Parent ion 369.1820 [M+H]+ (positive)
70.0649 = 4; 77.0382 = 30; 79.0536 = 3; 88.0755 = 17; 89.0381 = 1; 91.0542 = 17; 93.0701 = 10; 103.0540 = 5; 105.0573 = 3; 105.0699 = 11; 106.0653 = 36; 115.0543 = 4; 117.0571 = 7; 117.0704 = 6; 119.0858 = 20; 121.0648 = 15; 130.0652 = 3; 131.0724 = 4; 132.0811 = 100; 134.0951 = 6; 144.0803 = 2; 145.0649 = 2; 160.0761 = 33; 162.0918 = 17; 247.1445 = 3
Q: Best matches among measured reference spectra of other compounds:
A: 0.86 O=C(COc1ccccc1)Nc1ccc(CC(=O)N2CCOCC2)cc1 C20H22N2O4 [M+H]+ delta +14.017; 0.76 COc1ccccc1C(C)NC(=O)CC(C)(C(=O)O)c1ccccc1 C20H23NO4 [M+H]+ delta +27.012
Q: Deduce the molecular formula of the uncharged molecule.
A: C21H24N2O4
Q: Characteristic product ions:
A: 91.0542 = benzyl/tropylium, 77.0382 = phenyl
Q: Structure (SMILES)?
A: C(=O)(Nc1ccc(CC(=O)N2CCOCC2)cc1)C(C)Oc1ccccc1
Q: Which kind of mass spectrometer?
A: Bruker timsTOF Pro 2
Q: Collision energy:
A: 60 eV
Q: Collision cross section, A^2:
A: 202.8
